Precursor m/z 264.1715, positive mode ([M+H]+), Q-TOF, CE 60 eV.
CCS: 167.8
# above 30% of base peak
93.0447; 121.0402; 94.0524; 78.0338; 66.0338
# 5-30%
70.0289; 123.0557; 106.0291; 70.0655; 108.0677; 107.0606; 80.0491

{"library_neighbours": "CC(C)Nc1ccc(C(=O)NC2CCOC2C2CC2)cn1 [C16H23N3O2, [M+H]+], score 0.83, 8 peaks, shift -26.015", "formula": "C14H21N3O2", "diagnostic_ions": "70.0655 = pyrrolinium (proline/pyrrolidine immonium)", "smiles": "C1CC(CO)N(C(=O)c2ccc(NC(C)C)nc2)C1"}
